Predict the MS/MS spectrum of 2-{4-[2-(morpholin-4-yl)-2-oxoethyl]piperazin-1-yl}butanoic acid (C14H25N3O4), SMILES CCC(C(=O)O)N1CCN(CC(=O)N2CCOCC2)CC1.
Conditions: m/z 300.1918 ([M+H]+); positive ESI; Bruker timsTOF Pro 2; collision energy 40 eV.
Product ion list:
strong (>30%): 98.084 [C5H10N2+]
medium (5-30%): 70.065 [C4H8N+] 97.076 [C5H9N2+] 139.123 [C8H15N2+] 141.139 [C8H17N2+] 185.129 [C9H17N2O2+]
weak (<5%): 83.060 [C4H7N2+] 84.081 [C5H10N+] 126.115 [C7H14N2+] 142.087 [C7H12NO2+] 254.186 [C13H24N3O2+]
CCS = 173.4
